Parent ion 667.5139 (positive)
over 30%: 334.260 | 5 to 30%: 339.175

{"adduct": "[2M+H]+", "formula": "C18H31N5O", "instrument": "Bruker timsTOF Pro 2", "collision_energy": "20 eV", "ccs": "266.0"}
